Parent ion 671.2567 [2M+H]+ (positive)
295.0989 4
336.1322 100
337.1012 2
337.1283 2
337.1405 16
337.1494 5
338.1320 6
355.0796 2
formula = C17H16F3N3O
smiles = O=C(c1ncccc1C(F)(F)F)N1CCC(Nc2ccccc2)C1
instrument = Bruker timsTOF Pro 2
collision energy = 20 eV
ccs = 238.2
